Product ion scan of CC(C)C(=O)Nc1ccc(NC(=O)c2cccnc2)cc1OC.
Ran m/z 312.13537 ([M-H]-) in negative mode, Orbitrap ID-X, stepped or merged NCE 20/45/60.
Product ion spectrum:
m/z 312.13522 (100.0),
m/z 254.05662 (46.2),
m/z 227.06929 (20.2),
m/z 175.01485 (16.7),
m/z 149.03550 (16.0),
m/z 226.06204 (14.9),
m/z 219.07676 (7.9),
m/z 297.11134 (4.9),
m/z 296.10310 (2.5),
m/z 148.02766 (2.3)
